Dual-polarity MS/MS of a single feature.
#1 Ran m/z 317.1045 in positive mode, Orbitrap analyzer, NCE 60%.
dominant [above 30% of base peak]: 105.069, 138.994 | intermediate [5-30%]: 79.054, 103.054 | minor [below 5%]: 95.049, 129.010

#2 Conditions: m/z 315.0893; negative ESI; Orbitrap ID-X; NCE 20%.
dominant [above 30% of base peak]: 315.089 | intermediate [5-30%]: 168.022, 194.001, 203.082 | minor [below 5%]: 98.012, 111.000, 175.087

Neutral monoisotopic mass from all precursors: 316.0972 from 317.1045 as [M+H]+; 316.0966 from 315.0893 as [M-H]-.
FORMULA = C17H17ClN2O2
FRAGMENTS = from the [M+H]+ precursor, 138.994 C7H4ClO+, 105.069 C8H9+, 103.054 C8H7+, 79.054 C6H7+
SMILES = c1c(Cl)cccc1C(=O)NCC(=O)NC(C)c1ccccc1
